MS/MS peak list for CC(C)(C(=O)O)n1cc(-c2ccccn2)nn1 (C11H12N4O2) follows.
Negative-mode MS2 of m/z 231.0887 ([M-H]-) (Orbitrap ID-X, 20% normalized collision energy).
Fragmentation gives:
118.066 76
145.051 12 C7H5N4-
159.092 100
231.088 7 C11H11N4O2-
